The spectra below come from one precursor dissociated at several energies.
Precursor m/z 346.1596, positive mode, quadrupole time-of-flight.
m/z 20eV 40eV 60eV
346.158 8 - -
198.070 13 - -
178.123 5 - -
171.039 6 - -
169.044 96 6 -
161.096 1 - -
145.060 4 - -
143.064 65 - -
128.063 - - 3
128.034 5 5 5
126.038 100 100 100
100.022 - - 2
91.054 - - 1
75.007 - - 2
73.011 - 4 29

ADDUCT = [M+H]+
FRAGMENTS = 198.070 C8H12N3OS+; 169.044 C7H9N2OS+; 143.064 C6H11N2S+; 126.038 C6H8NS+
FORMULA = C18H23N3O2S
NAME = 1-[1-(5-methyl-1,3-thiazol-2-yl)ethyl]-3-[(2-phenyloxolan-3-yl)methyl]urea
SMILES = Cc1cnc(C(C)NC(=O)NCC2CCOC2c2ccccc2)s1
